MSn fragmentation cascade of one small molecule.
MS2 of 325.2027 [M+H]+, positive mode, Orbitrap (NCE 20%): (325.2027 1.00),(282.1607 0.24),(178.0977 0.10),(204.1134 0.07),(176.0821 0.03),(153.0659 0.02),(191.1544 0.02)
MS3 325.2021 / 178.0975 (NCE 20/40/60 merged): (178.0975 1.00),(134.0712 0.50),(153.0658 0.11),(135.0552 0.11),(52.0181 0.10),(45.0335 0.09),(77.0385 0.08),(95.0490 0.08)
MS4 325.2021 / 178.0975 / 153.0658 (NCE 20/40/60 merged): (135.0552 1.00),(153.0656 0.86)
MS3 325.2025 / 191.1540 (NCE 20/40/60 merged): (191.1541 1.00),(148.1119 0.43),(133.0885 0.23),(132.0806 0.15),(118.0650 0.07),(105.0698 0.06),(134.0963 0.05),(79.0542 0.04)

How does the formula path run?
C19H25N4O+, minus C10H13N gives C9H12N3O+
C19H25N4O+, minus C7H6N2O gives C12H19N2+
formula	C19H24N4O
smiles	Cc1cccc(N2CCN(C(=O)c3cc(C4CC4)[nH]n3)CC2)c1C
name	1-(3-CYCLOPROPYL-1H-PYRAZOLE-5-CARBONYL)-4-(2,3-DIMETHYLPHENYL)PIPERAZINE
